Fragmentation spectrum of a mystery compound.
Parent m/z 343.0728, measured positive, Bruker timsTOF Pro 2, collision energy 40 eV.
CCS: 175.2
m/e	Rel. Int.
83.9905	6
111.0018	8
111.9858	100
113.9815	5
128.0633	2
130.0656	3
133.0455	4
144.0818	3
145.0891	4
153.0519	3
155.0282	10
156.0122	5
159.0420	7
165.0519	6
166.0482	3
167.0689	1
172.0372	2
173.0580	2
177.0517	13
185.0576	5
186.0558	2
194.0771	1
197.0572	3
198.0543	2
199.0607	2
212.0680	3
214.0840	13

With [M+H]+ as the ion type, we get M = 343.0728 - 1.0073 = 342.0655.
Accurate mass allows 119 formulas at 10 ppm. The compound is C15H13F3N2O2S (+1.6 ppm, 9 rings plus double bonds).
Main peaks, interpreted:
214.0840 C11H11F3N+, loss of C4H3NO2S
185.0576 C10H8F3+, loss of C5H6N2O2S
177.0517 C8H8F3O+, loss of C7H6N2OS
159.0420 C8H6F3+, loss of C7H8N2O2S
156.0122 C6H6NO2S+, loss of C9H8F3N
145.0891 C10H11N+, loss of C5H3F3NO2S
83.9905 C3H2NS+, loss of C12H12F3NO2
The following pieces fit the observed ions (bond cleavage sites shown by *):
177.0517 *OC(*)c1ccc(C(F)(F)F)cc1
159.0420 *C(*)c1ccc(C(F)(F)F)cc1
83.9905 *c1cscn1
Matched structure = 4-(1,3-thiazole-4-carbonyl)-2-[4-(trifluoromethyl)phenyl]morpholine, C15H13F3N2O2S, O=C(c1cscn1)N1CCOC(c2ccc(C(F)(F)F)cc2)C1
